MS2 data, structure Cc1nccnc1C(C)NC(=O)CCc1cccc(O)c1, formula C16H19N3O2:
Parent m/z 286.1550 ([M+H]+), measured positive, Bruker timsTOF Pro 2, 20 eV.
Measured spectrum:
[121.0655, 13] = C8H9O+, [121.0767, 100] = C7H9N2+, [137.0954, 3], [138.1035, 77] = C7H12N3+, [149.0605, 13] = C9H9O2+, [268.1448, 8] = C16H18N3O+, [286.1559, 61] = C16H20N3O2+
